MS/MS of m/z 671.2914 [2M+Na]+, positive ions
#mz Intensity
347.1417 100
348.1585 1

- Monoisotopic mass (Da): 324.1508
- Elemental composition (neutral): C16H24N2O3S
- MS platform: Bruker timsTOF Pro 2
- Collision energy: 60 eV
- Collision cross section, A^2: 269.0
